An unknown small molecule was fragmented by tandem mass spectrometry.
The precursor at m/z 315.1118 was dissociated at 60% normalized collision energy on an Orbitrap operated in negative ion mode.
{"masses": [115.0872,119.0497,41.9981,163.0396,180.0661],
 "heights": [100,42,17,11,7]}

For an [M+Cl]- ion, the uncharged species has mass 315.1118 - 34.9694 = 280.1424 Da.
Filtering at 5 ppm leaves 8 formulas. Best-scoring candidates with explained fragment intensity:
C14H20N2O4 +0.3 ppm, 100%
C9H21ClN6O2 +3.4 ppm, 76%
C8H21N6O3P +4.0 ppm, 76%
The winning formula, C14H20N2O4, shows a +0.3 ppm deviation and RDBE 6.
Annotated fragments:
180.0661 C9H10NO3-, loss of C5H10ClNO
163.0396 C9H7O3-, loss of C5H13ClN2O
119.0497 C8H7O-, loss of C6H13ClN2O3
115.0872 C5H11N2O-, loss of C9H9ClO3
41.9981 CNO-, loss of C13H20ClNO3; cyanate
Q: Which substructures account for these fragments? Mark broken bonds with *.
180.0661 *NC(Cc1ccc(O)cc1)C(=O)O
163.0396 *C(Cc1ccc(O)cc1)C(=O)O
119.0497 *C(*)Cc1ccc(O)cc1
115.0872 *NC(=O)C(N)C(C)C
Structure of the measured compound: Val-Tyr, C14H20N2O4, CC(C)C(N)C(=O)NC(Cc1ccc(O)cc1)C(=O)O.
Stereo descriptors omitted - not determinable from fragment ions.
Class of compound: Organic acids and derivatives > Carboxylic acids and derivatives > Amino acids, peptides, and analogues
